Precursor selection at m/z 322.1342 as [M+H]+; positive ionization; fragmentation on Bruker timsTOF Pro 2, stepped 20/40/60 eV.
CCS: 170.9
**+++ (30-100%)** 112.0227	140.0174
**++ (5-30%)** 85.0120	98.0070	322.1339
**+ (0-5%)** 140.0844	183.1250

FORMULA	C14H19N5O2S
NAME	1-[2-(3-ethyl-1H-1,2,4-triazol-5-yl)morpholin-4-yl]-3-(1,3-thiazol-4-yl)propan-1-one
SMILES	CCc1n[nH]c(C2CN(C(=O)CCc3cscn3)CCO2)n1
